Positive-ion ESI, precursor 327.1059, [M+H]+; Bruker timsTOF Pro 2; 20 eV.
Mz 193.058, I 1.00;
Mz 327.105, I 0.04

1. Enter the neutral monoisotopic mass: 326.0979
2. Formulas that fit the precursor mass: C14H21F3OS2 (+0.1 ppm), C17H12F2N4O (+2.2 ppm), C13H17F3O6 (+2.8 ppm); 69 CHNOPSFCl formulas within 10 ppm
3. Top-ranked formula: C17H12F2N4O
4. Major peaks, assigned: 193.058 C10H7F2N2+
5. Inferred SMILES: Cc1ccn(Cc2ccn(-c3c(F)cccc3F)n2)c(=O)c1C#N
